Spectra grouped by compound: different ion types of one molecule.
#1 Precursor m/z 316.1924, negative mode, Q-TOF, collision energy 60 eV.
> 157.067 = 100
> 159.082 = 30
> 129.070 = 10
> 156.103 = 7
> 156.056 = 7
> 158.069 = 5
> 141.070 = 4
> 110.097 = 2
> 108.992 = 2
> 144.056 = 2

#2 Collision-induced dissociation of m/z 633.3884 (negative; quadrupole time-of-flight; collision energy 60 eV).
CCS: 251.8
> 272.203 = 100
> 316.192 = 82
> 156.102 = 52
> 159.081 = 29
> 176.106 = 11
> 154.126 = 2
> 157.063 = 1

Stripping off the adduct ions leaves 317.1997 from 316.1924 as [M-H]-, 317.1978 from 633.3884 as [2M-H]-.
{"formula": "C19H27NO3", "fragments": "from the [2M-H]- precursor, 316.192 C19H26NO3-; 272.203 C18H26NO-; 176.106 C11H14NO-; 159.081 C11H11O-; 156.102 C8H14NO2-", "smiles": "Cc1ccc(CCC(=O)N2CCCC(CC(=O)O)CC2)c(C)c1", "name": "2-{1-[3-(2,4-dimethylphenyl)propanoyl]azepan-4-yl}acetic acid"}
